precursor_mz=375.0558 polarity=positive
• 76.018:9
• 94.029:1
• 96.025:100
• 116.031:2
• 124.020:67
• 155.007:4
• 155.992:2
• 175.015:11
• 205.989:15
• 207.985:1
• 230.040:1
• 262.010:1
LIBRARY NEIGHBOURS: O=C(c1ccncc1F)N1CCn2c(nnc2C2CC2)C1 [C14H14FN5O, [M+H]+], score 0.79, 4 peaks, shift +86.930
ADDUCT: [M+H]+
NEUTRAL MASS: 374.0483
CANDIDATE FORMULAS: C13H16Cl2N6OS (+0.5 ppm), C14H13F3N4OS2 (+0.6 ppm), C11H9ClF6N6 (+1.0 ppm); 185 CHNOPSFCl formulas within 10 ppm
FORMULA: C14H13F3N4OS2
GROUPS: amide; tertiary amine; thioether; pyridine; thiazole; trifluoromethyl
SMILES: CN1CCc2nc(NC(=O)c3cccnc3SC(F)(F)F)sc2C1
INSTRUMENT: Bruker timsTOF Pro 2
COLLISION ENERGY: 60 eV
CCS: 186.6
